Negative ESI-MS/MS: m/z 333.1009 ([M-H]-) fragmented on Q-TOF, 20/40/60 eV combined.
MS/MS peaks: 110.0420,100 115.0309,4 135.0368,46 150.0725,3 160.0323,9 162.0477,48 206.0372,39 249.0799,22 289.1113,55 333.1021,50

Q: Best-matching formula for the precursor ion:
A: C15H14FN4O4-
Q: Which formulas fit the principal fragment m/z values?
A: 289.1113 C14H14FN4O2-, 249.0799 C11H10FN4O2-, 162.0477 C8H5FN3-
Q: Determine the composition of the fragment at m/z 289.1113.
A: C14H14FN4O2-
Q: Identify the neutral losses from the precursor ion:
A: CO2 (carbon dioxide) to 289.1113
Q: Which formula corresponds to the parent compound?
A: C15H15FN4O4
Q: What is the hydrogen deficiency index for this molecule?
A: 10
Q: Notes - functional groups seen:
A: carboxylic acid; amide; benzene ring; morpholine; aryl fluoride
Q: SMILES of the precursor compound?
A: c1(C(=O)N2CCOC(CC(=O)O)C2)cnn(-c2ccc(F)cc2)n1
